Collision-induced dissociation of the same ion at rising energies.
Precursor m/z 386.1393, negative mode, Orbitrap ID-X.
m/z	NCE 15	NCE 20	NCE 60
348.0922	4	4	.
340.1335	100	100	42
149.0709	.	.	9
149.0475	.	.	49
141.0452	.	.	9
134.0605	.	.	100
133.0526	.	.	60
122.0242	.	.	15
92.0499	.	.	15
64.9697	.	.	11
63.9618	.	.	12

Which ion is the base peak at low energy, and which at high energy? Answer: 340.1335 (C15H22N3O4S-) and 134.0605 (C8H8NO-), respectively.
Precursor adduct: [M+HCOO]-. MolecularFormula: C15H23N3O4S. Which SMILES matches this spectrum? O=S(=O)(NCCCN1CCOCC1)c1ccc(NC(C)=O)cc1.
